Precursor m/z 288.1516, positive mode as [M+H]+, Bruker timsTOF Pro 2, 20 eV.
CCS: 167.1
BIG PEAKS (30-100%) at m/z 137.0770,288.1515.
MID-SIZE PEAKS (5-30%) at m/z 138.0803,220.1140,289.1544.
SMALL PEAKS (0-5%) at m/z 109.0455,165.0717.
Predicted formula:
C16H18FN3O
Proposed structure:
CC(C)(C(=O)N1CC(n2ccnc2)C1)c1ccccc1F
What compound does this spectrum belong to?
2-(2-fluorophenyl)-1-[3-(1H-imidazol-1-yl)azetidin-1-yl]-2-methylpropan-1-one
